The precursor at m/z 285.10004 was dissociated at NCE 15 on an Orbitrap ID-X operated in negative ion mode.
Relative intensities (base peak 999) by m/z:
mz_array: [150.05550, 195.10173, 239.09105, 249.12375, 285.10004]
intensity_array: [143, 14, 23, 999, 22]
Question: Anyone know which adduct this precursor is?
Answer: [M+Cl]-
Question: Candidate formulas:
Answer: C7H19N6O2P (-0.3 ppm), C8H19ClN6O (-1.0 ppm), C13H21ClF2 (+2.6 ppm), C11H20F2N2S (-3.5 ppm), C13H18N2O3 (-4.4 ppm)
Question: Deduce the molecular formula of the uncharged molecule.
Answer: C13H18N2O3
Question: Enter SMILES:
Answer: Cc1ccc(C(=O)O)cc1NC(=O)NC(C)(C)C
